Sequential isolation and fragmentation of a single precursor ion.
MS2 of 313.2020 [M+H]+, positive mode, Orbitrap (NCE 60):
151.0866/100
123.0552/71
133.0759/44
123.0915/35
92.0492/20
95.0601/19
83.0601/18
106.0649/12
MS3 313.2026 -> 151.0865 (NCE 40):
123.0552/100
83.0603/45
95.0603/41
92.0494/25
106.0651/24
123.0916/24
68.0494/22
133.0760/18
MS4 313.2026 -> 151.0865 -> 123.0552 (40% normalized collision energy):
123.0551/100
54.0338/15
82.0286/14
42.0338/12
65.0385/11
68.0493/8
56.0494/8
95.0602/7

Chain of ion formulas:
C18H25N4O+ -(C10H14N2)-> C8H11N2O+ -(C2H4)-> C6H7N2O+
Question: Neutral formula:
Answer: C18H24N4O
Question: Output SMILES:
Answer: NC1CN(C(=O)c2cn(C)nc2C(C)C)CC1c1ccccc1
